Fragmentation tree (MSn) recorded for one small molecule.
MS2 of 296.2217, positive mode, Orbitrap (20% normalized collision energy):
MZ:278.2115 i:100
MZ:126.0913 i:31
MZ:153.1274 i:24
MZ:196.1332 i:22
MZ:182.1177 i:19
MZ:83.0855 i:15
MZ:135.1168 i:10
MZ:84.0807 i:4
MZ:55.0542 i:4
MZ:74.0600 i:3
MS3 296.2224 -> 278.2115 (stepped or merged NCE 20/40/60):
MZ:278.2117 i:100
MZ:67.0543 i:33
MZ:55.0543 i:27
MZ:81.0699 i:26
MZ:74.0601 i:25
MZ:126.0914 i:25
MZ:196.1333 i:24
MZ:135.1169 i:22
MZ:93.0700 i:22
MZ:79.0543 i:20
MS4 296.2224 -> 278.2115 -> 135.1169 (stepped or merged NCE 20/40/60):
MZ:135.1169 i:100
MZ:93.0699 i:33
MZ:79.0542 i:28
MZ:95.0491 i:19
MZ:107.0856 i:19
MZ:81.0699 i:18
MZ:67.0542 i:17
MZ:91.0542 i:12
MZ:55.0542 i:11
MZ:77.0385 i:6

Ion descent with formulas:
C17H30NO3+ -(H2O)-> C17H28NO2+ -(C7H13NO2)-> C10H15+
Ion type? [M+H]+
Top-ranked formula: C17H29NO3
What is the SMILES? CC(O)(CC(=O)NC1CCOC2(CCCCC2)C1)C1CC1
